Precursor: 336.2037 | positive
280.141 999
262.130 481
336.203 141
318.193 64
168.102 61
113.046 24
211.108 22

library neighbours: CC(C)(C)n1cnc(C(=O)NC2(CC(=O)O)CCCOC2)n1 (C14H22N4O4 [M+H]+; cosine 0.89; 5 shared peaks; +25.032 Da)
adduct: [M+H]+
formula: C16H25N5O3
fragments: 318.193 C16H24N5O2+; 280.141 C12H18N5O3+; 262.130 C12H16N5O2+
neutral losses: H2O (water) to 318.193, C4H8 (butene) to 280.141
smiles: CC(C)(C)n1cnc(C(=O)NC2CCC(=O)NC2C2CCCO2)n1
instrument: Bruker timsTOF Pro 2
collision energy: 20 eV
ccs: 188.0
